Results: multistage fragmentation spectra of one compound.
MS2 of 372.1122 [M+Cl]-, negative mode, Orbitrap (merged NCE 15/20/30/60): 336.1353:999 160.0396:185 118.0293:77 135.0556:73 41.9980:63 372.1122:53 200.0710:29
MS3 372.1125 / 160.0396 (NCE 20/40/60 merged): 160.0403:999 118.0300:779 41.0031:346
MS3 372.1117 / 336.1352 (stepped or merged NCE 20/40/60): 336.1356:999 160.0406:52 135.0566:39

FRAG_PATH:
C19H19ClN3O3-, minus C10H13ClN2O gives C9H6NO2-
C19H19ClN3O3-, minus ClH gives C19H18N3O3-
FORMULA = C19H19N3O3
SMILES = c1ccc2c(NCCCNC(=O)c3ccc(C)nc3)cc(=O)oc2c1
NAME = 6-methyl-N-{3-[(2-oxo-2H-chromen-4-yl)amino]propyl}nicotinamide
